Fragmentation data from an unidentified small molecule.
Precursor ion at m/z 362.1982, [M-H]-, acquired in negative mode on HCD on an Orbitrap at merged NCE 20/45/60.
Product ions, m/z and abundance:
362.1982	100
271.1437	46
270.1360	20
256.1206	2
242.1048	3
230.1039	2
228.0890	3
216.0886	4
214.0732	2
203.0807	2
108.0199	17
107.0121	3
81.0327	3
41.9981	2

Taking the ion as [M-H]-, the neutral mass is 362.1982 + 1.0073 = 363.2055 Da.
15 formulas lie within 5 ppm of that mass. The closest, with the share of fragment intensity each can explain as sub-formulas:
C13H29N7O3S +0.6 ppm, 91%
C21H25N5O -1.2 ppm, 100%
C18H26FN5O2 -4.3 ppm, 100%
Tied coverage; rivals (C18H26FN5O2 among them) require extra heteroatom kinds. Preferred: C21H25N5O, -1.2 ppm, RDBE 12.
Peak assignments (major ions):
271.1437 C14H17N5O-, loss of C7H7
270.1360 C14H16N5O-, loss of toluene (C7H8)
216.0886 C10H10N5O-, loss of C11H14
108.0199 C4H2N3O-, loss of C17H22N2
Correct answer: Cn1cc(C(=O)Nc2cnn(Cc3ccccc3)c2)c(C2CCCCC2)n1 with formula C21H25N5O
